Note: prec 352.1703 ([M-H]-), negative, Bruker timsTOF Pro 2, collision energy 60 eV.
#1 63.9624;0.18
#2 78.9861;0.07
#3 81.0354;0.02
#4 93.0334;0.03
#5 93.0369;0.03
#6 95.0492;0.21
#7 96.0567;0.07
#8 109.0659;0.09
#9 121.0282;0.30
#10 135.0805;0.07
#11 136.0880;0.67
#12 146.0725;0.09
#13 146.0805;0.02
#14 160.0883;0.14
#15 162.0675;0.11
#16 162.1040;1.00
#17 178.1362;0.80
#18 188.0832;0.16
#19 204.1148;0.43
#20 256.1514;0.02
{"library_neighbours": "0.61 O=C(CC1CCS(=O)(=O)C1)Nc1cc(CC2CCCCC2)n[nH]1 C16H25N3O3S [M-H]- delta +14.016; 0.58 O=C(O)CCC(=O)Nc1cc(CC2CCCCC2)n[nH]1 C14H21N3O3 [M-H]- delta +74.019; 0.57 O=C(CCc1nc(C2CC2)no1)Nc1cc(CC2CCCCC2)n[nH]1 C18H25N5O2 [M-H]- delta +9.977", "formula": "C17H27N3O3S", "fragments": "178.1362 C10H16N3-; 162.1040 C9H12N3-; 136.0880 C7H10N3-", "groups": "amide, sulfone, pyrazole", "smiles": "CC1(C)C(c2cc(NC(=O)CC3CCCS(=O)(=O)C3)[nH]n2)C1(C)C", "name": "2-(1,1-dioxo-1lambda6-thian-3-yl)-N-[3-(2,2,3,3-tetramethylcyclopropyl)-1H-pyrazol-5-yl]acetamide"}
